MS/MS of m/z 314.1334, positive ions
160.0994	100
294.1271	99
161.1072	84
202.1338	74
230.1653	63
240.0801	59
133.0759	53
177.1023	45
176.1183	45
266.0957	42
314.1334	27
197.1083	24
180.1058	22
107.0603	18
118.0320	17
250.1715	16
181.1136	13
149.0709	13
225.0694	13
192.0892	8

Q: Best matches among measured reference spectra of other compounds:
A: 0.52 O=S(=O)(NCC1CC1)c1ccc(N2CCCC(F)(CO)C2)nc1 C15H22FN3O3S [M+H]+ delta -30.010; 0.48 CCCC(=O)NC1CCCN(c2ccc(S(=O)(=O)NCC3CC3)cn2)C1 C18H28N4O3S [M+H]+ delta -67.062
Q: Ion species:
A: [M+H]+
Q: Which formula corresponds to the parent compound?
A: C14H20FN3O2S
Q: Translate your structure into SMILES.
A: O=S(=O)(c1ccnc(N2CCCC(F)C2)c1)N1CCCC1
Q: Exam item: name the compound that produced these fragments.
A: 2-(3-fluoropiperidin-1-yl)-4-(pyrrolidine-1-sulfonyl)pyridine
Q: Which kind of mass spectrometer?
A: Orbitrap ID-X
Q: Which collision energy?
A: NCE 45
